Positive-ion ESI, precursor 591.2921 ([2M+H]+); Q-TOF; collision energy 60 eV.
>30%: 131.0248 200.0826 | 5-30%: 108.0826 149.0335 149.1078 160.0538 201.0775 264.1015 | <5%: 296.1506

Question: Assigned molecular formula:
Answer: C16H17N5O
Question: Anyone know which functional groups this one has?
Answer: amide; nitrile; pyridine; pyrrolidine; pyrazole
Question: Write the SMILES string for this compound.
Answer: C1CC(c2c(C)n[nH]c2C)N(C(=O)c2ccc(C#N)cn2)C1
Question: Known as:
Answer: 6-[2-(3,5-dimethyl-1H-pyrazol-4-yl)pyrrolidine-1-carbonyl]pyridine-3-carbonitrile
